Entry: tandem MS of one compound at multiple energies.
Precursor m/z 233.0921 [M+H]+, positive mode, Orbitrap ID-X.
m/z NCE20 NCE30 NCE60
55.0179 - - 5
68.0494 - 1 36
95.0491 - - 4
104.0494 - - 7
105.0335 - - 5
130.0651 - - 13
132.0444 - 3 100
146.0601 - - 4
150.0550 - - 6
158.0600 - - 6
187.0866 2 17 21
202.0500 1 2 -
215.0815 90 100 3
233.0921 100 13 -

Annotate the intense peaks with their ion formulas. 215.0815 C12H11N2O2+, 187.0866 C11H11N2O+. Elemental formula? C12H12N2O3. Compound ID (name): 3-(3-methyl-4-oxo-3,4-dihydroquinazolin-2-yl)propanoic acid. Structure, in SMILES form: O=C(O)CCc1nc2ccccc2c(=O)n1C.
